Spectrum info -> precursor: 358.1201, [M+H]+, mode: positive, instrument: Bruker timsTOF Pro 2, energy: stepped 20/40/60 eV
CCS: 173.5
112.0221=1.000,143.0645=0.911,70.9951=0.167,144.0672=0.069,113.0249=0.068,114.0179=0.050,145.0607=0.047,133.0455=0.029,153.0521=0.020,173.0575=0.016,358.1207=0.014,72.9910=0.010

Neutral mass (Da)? 357.1123
Neutral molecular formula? C16H18F3N3OS
Number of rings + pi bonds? 8
Contained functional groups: urea; benzene ring; thiazole; trifluoromethyl
Compound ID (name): 3-methyl-3-[(2-methyl-1,3-thiazol-4-yl)methyl]-1-{1-[3-(trifluoromethyl)phenyl]ethyl}urea
Give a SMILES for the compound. Cc1nc(CN(C)C(=O)NC(C)c2cccc(C(F)(F)F)c2)cs1
